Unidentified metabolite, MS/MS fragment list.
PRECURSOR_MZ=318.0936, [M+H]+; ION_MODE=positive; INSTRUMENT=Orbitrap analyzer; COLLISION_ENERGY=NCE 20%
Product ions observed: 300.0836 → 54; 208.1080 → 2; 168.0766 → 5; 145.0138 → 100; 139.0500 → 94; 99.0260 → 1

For [M+H]+ the neutral molecule weighs 318.0936 - 1.0073 = 317.0863.
Elemental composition C12H19N3O3S2 (-1.5 ppm, RDBE 5), picked from 31 formulas within 5 ppm.
The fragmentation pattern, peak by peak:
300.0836 C12H18N3O2S2+, loss of water (H2O)
168.0766 C7H10N3O2+, loss of C5H10OS2
145.0138 C6H9S2+, loss of C6H11N3O3
139.0500 C6H7N2O2+, loss of C6H13NOS2
Substructure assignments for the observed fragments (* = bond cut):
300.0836 *C1(CNC(=O)c2cn(C)nc2OC)CSCCSC1
168.0766 *CNC(=O)c1cn(C)nc1OC
145.0138 *CC1(*)CSCCSC1
139.0500 *C(=O)c1cn(C)nc1OC
Structure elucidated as COc1nn(C)cc1C(=O)NCC1(O)CSCCSC1; its formula is C12H19N3O3S2.
